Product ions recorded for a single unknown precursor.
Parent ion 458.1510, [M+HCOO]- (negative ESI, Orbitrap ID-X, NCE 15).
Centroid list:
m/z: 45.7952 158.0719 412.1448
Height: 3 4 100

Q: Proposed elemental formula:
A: C20H23N5O3S
Q: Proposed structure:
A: Cc1cc(-c2cccnc2)nn1CCNC(=O)c1ccc(S(=O)(=O)N(C)C)cc1
